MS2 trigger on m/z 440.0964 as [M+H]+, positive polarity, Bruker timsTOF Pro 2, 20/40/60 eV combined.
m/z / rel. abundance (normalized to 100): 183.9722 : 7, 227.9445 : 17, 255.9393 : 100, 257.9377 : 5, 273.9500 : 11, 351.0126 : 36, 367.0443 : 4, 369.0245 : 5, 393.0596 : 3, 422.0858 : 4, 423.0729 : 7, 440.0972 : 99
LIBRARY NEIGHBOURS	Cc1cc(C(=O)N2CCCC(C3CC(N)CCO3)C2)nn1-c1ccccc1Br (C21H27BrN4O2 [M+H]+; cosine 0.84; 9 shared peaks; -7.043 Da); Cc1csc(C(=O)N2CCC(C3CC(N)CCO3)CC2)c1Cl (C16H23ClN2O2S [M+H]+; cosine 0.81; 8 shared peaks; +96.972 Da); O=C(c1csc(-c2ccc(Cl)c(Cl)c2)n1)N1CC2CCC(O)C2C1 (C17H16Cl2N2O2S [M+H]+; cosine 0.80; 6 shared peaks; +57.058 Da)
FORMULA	C20H23Cl2N3O2S
SMILES	NC1CCOC(C2CCCN(C(=O)c3csc(-c4ccc(Cl)cc4Cl)n3)C2)C1
